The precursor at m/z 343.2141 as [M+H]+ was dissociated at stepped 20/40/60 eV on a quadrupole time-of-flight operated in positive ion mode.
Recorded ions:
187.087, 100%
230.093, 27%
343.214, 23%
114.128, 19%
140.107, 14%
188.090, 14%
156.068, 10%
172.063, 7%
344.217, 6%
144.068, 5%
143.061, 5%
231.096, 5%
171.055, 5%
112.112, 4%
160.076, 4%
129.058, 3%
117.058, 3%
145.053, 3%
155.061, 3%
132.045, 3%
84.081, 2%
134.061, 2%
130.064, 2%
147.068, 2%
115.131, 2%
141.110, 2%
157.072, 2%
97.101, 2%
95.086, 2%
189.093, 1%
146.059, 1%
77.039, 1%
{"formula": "C19H26N4O2", "name": "N-{[1-(4-methoxyphenyl)-1H-pyrazol-3-yl]methyl}azocane-1-carboxamide", "smiles": "COc1ccc(-n2ccc(CNC(=O)N3CCCCCCC3)n2)cc1"}
